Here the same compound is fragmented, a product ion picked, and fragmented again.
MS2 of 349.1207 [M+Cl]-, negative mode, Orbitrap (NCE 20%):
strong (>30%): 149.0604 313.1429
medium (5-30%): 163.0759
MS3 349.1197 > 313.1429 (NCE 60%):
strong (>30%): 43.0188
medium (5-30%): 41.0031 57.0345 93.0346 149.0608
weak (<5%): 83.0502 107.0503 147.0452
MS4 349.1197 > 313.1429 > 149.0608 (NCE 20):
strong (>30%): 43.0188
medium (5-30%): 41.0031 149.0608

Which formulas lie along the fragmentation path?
C19H22ClO4- -(ClH)-> C19H21O4- -(C10H12O2)-> C9H9O2-
Top-ranked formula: C19H22O4. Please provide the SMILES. O=C(CCc1ccc(O)cc1)CC(O)CCc1ccc(O)cc1. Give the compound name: Platyphyllonol.
